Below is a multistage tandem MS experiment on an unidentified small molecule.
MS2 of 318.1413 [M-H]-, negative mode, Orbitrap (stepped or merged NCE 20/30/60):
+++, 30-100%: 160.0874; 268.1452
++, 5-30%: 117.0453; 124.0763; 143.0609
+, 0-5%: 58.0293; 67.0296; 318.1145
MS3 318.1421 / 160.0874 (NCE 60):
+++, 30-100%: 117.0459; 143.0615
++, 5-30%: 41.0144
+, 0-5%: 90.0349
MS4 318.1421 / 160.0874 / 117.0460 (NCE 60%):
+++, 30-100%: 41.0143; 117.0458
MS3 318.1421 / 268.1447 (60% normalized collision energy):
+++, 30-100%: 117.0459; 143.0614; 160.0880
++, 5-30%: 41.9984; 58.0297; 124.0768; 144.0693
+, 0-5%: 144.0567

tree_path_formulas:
C17H18F2N3O-, minus C8H8F2O gives C9H10N3-, minus C2H5N gives C7H5N2-
C17H18F2N3O-, minus CF2 gives C16H18N3O-
{"formula": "C17H19F2N3O", "smiles": "CC(NC(=O)CC1C=CCC1)c1nc2ccccc2n1C(F)F"}
